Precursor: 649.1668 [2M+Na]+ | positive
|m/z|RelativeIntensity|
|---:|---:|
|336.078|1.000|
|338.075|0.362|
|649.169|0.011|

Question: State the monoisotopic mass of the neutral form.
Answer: 313.0881
Question: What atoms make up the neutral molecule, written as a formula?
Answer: C15H17ClFNO3
Question: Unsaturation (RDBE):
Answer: 7
Question: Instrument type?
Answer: Bruker timsTOF Pro 2
Question: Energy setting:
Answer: 20 eV
Question: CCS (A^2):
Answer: 242.5
